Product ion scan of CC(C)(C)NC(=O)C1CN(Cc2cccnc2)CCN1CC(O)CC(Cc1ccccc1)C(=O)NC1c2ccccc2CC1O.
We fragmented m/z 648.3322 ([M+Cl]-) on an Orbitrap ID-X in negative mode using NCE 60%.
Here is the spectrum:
strong (over 30%): 92.0500 [C6H6N-]; 119.0609 [C7H7N2-]; 130.0655 [C9H8N-]; 275.1868 [C15H23N4O-] | medium (5 to 30%): 155.1182 [C8H15N2O-]; 167.1178
